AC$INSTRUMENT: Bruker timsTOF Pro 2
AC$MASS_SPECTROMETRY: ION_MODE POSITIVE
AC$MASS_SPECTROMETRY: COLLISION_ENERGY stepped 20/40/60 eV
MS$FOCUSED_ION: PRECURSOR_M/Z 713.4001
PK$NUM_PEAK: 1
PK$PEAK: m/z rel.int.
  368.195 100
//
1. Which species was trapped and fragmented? [2M+Na]+
2. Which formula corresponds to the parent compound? C19H27N3O3
3. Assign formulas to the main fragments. 368.195 C19H27N3NaO3+
